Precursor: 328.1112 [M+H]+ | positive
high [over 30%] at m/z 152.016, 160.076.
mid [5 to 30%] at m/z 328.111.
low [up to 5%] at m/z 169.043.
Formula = C17H17N3O2S
Fragments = 160.076 C10H10NO+; 152.016 C7H6NOS+
Smiles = O=C(CSc1ccccn1)NCc1ccc2c(c1)CCC(=O)N2
Instrument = Orbitrap ID-X
Collision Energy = NCE 15%
